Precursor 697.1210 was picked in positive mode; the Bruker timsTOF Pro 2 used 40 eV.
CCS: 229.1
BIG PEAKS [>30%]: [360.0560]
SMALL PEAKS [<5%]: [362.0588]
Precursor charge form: [2M+Na]+. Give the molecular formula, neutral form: C15H10F3N3O3.
